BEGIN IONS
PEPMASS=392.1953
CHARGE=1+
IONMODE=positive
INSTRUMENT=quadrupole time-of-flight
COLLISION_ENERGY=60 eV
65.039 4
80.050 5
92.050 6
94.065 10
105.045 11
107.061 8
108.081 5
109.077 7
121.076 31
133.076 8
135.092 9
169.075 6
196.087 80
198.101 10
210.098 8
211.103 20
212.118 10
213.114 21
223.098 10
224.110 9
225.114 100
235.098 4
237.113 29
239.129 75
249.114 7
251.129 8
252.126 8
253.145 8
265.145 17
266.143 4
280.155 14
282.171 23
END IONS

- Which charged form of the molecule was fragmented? [M+H]+
- Provide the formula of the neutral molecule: C19H21N9O
- Proposed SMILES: C1CN(c2nc(-c3cccnc3)nc3c2CCC3)CCN1C(=O)Cn1cnnn1
